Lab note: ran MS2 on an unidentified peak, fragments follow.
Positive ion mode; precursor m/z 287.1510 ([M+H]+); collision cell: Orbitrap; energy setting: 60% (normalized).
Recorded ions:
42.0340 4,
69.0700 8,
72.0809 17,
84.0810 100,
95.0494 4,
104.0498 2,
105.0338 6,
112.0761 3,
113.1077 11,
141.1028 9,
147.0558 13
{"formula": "C15H18N4O2", "smiles": "CC1(C)CNC(=O)C1NCc1nnc(-c2ccccc2)o1", "name": "4,4-dimethyl-3-{[(5-phenyl-1,3,4-oxadiazol-2-yl)methyl]amino}pyrrolidin-2-one"}
